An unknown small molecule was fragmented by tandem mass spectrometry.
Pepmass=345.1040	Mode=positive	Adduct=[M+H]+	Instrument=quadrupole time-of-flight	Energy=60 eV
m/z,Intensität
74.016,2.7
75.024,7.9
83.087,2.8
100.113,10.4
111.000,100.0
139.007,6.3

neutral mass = 344.0961
fragments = 100.113 C6H14N+, 75.024 C6H3+
formula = C15H21ClN2O3S
rdbe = 6
groups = amide; sulfonamide; benzene ring; aryl chloride
smiles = CC(NS(=O)(=O)c1ccc(Cl)cc1)C(=O)NC1(C(C)C)CC1
